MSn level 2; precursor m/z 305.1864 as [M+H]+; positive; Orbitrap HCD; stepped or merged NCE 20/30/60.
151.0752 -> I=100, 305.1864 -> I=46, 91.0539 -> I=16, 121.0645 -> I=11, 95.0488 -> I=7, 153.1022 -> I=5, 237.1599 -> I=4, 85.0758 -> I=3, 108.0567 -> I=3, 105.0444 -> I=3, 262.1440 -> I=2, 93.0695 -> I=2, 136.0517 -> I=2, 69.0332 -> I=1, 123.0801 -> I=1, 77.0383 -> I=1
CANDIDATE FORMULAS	C10H24N8OS (-0.8 ppm), C17H24N2O3 (+1.4 ppm), C15H26F2N2S (+2.1 ppm), C12H25ClN6O (+4.2 ppm), C11H25N6O2P (+4.8 ppm); 8 CHNOPSFCl formulas within 5 ppm
FORMULA	C17H24N2O3
DIAGNOSTIC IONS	91.0539 = benzyl/tropylium
GROUPS	amide; methoxy; tertiary amine; benzene ring; piperazine
SMILES	COc1cc(CN2CCN(C(=O)C3CC3)CC2)cc(OC)c1
